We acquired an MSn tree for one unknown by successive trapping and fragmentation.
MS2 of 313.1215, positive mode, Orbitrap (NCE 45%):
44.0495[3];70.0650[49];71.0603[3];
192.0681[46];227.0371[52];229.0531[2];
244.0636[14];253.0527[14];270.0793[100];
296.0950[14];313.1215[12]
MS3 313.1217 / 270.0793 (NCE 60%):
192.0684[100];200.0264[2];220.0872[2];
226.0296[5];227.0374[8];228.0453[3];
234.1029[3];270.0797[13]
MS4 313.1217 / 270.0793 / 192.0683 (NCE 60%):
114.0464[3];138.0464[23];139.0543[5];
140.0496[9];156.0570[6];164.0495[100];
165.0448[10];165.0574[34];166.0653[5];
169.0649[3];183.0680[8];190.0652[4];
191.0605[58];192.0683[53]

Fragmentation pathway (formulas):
C17H18ClN4+, minus C2H5N gives C15H13ClN3+, minus C2H5ClN gives C13H8N2+
- Which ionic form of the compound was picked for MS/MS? [M+H]+
- Molecular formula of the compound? C17H17ClN4
- Candidate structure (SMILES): Clc1ccc2c(c1)N=C(N1CCNCC1)c1ccccc1N2
- Proper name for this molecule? N-Desmethylclozapine
